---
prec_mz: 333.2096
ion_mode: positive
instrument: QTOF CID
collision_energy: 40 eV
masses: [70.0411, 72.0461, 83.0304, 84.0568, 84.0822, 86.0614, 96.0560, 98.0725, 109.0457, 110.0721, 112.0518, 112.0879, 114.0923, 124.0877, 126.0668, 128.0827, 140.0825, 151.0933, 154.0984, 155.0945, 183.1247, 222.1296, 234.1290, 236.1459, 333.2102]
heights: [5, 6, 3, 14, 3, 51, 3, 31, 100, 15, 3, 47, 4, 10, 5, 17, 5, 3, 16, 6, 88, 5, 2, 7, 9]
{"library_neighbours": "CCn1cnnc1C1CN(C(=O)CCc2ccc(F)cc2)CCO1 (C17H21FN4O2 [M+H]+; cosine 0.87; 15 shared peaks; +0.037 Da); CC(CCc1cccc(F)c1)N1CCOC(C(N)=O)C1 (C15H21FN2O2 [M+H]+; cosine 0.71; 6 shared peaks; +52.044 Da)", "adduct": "[M+H]+", "candidate_formulas": "C16H30FN2O2P (-1.7 ppm), C8H26F2N10S (-2.2 ppm), C18H25FN4O (+3.3 ppm), C11H22F2N10 (+7.9 ppm), C13H28N6O2S (+8.7 ppm); 21 CHNOPSFCl formulas within 10 ppm", "formula": "C18H25FN4O", "precursor_ion": "C18H26FN4O+", "fragments": "183.1247 C8H15N4O+, 112.0879 C5H10N3+, 109.0457 C7H6F+, 98.0725 C4H8N3+, 86.0614 C4H8NO+", "smiles": "CCn1cnnc1C1CN(C(C)CCc2cccc(F)c2)CCO1"}
